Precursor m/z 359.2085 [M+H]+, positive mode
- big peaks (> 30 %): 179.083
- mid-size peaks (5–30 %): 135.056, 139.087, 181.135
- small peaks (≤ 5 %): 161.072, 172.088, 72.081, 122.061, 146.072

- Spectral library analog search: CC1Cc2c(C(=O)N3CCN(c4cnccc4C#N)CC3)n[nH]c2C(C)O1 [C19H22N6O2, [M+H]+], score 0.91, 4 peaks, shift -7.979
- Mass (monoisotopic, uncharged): 358.2005
- Composition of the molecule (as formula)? C19H26N4O3
- Determine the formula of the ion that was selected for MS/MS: C19H27N4O3+
- Fragment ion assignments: 181.135 C10H17N2O+; 179.083 C9H11N2O2+; 161.072 C9H9N2O+; 139.087 C7H11N2O+; 135.056 C7H7N2O+
- What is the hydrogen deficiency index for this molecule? 9
- Which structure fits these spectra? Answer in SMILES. CC1Cc2c(C(=O)N(Cc3cc(C4CC4)on3)C(C)C)n[nH]c2C(C)O1
- Instrument: Bruker timsTOF Pro 2
- CE: 40 eV
- Collision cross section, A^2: 192.1
